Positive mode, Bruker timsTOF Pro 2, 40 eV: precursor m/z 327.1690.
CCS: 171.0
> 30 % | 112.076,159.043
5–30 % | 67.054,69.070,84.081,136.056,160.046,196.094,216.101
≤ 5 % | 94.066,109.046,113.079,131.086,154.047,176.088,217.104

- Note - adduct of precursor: [M+H]+
- From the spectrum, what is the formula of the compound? C17H21F3N2O
- Substructures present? amide; primary amine; benzene ring; trifluoromethyl
- Please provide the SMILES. NC1CCC(C(=O)N(Cc2ccccc2C(F)(F)F)C2CC2)C1
